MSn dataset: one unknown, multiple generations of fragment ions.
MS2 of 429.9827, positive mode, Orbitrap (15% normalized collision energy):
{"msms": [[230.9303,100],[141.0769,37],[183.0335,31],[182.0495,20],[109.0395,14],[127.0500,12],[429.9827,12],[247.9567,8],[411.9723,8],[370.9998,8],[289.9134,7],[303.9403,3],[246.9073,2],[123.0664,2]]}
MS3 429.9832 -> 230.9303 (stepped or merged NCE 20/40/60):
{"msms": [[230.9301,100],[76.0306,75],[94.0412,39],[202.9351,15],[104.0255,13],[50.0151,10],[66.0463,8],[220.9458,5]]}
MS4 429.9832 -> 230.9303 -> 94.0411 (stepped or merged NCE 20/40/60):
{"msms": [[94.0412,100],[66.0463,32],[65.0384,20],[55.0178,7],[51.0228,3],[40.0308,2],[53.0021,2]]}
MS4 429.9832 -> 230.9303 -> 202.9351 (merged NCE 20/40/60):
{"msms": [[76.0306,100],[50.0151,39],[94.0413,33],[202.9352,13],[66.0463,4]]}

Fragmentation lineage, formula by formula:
C13H13IN5O2S+ -(C6H9N5OS)-> C7H4IO+ -(CO)-> C6H4I+
The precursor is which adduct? [M+H]+. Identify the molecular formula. C13H12IN5O2S. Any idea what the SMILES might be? Cc1cc(C(=O)NNC(=S)NC(=O)c2ccccc2I)n[nH]1.
